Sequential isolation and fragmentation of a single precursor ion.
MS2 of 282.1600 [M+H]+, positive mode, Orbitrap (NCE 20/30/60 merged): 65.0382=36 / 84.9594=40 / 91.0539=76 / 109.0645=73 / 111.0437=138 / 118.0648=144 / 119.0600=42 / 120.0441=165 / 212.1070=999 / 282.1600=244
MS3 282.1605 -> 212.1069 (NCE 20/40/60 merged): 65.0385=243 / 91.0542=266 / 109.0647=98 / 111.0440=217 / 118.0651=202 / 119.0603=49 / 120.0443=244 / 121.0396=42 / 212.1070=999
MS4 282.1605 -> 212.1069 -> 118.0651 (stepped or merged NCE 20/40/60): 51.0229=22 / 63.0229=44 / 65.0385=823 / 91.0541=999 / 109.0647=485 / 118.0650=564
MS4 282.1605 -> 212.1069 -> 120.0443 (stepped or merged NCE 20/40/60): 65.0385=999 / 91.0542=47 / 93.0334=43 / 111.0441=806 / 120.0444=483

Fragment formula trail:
C17H20N3O+ -(C3H6N2)-> C14H14NO+ -(C6H6O)-> C8H8N+
C17H20N3O+ -(C3H6N2)-> C14H14NO+ -(C7H8)-> C7H6NO+
formula: C17H19N3O
class: Organonitrogen compounds / Amines
smiles: Cc1ccc(N(CC2=NCCN2)c2cccc(O)c2)cc1
name: phentolamine
